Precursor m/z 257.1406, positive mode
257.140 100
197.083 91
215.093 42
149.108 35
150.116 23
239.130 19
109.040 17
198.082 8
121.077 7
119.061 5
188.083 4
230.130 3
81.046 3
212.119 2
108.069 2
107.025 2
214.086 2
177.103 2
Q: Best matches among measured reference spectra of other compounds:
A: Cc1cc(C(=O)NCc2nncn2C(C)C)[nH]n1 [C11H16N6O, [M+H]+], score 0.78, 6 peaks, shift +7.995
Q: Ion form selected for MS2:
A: [M+H]+
Q: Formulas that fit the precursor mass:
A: C14H16N4O (+3.6 ppm), C9H22FN2O3P (-7.4 ppm), C10H22ClFN2O2 (-8.0 ppm), C9H16F4N4 (+8.6 ppm); 15 CHNOPSFCl formulas within 10 ppm
Q: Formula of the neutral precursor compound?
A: C14H16N4O
Q: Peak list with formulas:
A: 239.130 C14H15N4+, 215.093 C11H11N4O+, 197.083 C11H9N4+, 150.116 C9H14N2+, 149.108 C9H13N2+, 121.077 C7H9N2+, 119.061 C7H7N2+, 109.040 C5H5N2O+
Q: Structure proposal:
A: CCCNc1ccccc1NC(=O)c1ccnnc1
Q: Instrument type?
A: Bruker timsTOF Pro 2
Q: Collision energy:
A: 20 eV
Q: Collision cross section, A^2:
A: 162.5
